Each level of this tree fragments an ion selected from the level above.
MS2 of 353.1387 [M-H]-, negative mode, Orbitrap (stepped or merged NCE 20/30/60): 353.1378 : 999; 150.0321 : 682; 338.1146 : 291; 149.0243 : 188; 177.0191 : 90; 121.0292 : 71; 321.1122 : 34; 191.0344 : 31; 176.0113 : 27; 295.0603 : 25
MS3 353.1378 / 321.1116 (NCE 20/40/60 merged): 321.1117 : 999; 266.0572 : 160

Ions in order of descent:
C21H21O5-, minus CH4O gives C20H17O4-
1. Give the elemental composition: C21H22O5
2. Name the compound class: Chalcones and dihydrochalcones
3. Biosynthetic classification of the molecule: Shikimates and Phenylpropanoids > Flavonoids > Chalcones
4. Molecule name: Licochalcone D
5. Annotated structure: COc1c(C=CC(=O)c2ccc(O)c(CC=C(C)C)c2)ccc(O)c1O
